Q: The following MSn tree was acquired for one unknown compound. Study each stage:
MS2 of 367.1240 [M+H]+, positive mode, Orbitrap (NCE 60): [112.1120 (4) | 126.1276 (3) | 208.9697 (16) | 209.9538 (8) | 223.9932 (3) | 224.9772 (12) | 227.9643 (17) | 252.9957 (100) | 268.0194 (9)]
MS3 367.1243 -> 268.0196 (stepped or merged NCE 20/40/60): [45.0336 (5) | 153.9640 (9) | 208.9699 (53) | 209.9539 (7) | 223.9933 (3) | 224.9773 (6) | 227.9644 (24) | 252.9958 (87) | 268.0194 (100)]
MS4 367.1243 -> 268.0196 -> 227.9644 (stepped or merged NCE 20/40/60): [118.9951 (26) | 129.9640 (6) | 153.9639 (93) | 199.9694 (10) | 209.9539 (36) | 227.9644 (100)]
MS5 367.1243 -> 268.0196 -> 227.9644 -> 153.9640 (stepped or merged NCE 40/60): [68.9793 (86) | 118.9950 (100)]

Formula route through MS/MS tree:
C18H24ClN2O2S+ -(C6H13N)-> C12H11ClNO2S+
Write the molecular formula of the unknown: C18H23ClN2O2S
SMILES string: COc1c(C(=O)NCCN2CCCCC2C)sc2cc(Cl)ccc12
